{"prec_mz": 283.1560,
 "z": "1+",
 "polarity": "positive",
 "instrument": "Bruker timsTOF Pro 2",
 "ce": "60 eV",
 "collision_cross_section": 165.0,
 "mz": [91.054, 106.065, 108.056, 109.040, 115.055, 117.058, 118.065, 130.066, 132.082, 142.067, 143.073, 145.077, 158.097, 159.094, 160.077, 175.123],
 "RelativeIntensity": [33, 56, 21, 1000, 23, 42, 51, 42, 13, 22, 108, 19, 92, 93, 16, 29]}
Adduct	[M+H]+
Neutral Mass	282.1481
Precursor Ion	C16H19N4O+
Fragments	159.094 C10H11N2+; 109.040 C5H5N2O+; 91.054 C7H7+
Diagnostic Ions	91.054 = benzyl/tropylium
Formula	C16H18N4O
Rdbe	10
Groups	benzene ring; pyrazole
Name	3-(2-methyl-1-phenylpropan-2-yl)-5-(5-methyl-1H-pyrazol-3-yl)-1,2,4-oxadiazole
Smiles	Cc1cc(-c2nc(C(C)(C)Cc3ccccc3)no2)n[nH]1
